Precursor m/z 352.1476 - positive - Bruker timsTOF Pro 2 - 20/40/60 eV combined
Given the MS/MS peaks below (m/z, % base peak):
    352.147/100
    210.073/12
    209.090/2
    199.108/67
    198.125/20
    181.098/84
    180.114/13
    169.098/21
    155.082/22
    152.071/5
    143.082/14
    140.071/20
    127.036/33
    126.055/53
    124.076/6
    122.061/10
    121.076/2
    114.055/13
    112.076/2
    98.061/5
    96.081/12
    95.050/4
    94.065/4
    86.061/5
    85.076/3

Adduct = [M+H]+
Formula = C17H19F2N3O3
Smiles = CNC(=O)C1CC(=O)N(C2CN(C(=O)Cc3cc(F)ccc3F)C2)C1
Name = 1-{1-[2-(2,5-difluorophenyl)acetyl]azetidin-3-yl}-N-methyl-5-oxopyrrolidine-3-carboxamide
